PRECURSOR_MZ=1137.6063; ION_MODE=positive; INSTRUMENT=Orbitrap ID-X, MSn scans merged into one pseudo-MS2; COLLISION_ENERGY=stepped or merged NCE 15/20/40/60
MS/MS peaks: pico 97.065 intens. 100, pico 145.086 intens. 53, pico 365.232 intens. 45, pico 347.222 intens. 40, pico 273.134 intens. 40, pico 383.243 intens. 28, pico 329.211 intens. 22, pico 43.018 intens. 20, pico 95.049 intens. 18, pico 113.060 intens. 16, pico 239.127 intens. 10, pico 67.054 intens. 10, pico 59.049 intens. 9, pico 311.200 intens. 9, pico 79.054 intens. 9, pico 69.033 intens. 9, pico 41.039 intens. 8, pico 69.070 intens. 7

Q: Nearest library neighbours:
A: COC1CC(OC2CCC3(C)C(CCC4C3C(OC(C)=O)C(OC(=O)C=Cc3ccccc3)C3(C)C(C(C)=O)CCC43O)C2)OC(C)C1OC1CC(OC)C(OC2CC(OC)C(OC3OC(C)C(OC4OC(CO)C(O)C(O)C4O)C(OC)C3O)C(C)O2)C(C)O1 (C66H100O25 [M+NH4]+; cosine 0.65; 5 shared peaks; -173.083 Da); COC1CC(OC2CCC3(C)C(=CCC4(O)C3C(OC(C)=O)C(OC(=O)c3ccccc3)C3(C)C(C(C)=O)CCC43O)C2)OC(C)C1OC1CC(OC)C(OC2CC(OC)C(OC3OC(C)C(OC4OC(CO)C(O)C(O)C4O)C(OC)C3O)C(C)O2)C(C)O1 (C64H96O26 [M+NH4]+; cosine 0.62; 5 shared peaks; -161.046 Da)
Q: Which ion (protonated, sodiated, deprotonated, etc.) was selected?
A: [M+H]+
Q: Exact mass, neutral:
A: 1136.5979
Q: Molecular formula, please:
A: C55H92O24
Q: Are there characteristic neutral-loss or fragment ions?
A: 69.070 = prenyl cation
Q: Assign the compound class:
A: Steroids and steroid derivatives / Steroidal glycosides
Q: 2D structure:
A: COC1CC(OC2CCC3(C)C(=CCC4(O)C3C(O)C(O)C3(C)C(C(C)O)CCC43O)C2)OC(C)C1OC1CC(OC)C(OC2CC(OC)C(OC3OC(C)C(OC4OC(CO)C(O)C(O)C4O)C(OC)C3O)C(C)O2)C(C)O1
Q: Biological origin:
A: Hoya carnosa
